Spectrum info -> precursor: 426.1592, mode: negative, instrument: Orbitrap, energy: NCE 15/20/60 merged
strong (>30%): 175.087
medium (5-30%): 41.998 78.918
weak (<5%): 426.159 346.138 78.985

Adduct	[M-H]-
Neutral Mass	427.1663
Formula	C23H26ClN3O3
Fragments	175.087 C10H11N2O-; 41.998 CNO-
Diagnostic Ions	41.998 = cyanate
Smiles	O=C1NCCN(C(=O)NCC2(c3cccc(Cl)c3)CCOCC2)C1c1ccccc1
